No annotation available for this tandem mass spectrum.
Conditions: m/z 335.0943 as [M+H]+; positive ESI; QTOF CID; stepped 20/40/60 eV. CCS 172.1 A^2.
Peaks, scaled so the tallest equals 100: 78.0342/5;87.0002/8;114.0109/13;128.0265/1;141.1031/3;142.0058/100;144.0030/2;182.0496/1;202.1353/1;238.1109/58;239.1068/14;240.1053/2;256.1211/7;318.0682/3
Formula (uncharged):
C12H19ClN4O3S
Which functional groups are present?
amide, sulfonamide, piperidine, aryl chloride
Q: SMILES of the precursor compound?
Cn1cc(Cl)cc1C(=O)N1CCCCC1CNS(N)(=O)=O
